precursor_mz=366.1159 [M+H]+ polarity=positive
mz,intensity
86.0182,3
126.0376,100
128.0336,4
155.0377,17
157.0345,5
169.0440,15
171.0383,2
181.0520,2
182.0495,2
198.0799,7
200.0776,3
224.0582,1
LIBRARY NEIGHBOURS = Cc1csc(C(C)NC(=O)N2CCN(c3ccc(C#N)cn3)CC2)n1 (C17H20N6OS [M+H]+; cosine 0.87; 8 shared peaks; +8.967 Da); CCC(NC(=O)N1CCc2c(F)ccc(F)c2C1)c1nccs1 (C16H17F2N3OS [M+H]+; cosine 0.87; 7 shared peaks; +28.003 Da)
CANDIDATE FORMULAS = C16H20ClN5OS (+2.5 ppm), C11H20FN7O2S2 (-4.8 ppm), C15H21F2NO5S (-6.1 ppm), C22H17F2NS (+10.0 ppm); 108 CHNOPSFCl formulas within 10 ppm
FORMULA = C16H20ClN5OS
SMILES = Cc1nc(CNC(=O)N2CCN(c3ccc(Cl)cn3)CC2)sc1C
NAME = 4-(5-chloropyridin-2-yl)-N-[(4,5-dimethyl-1,3-thiazol-2-yl)methyl]piperazine-1-carboxamide
INSTRUMENT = Bruker timsTOF Pro 2
COLLISION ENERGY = 40 eV
CCS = 182.9
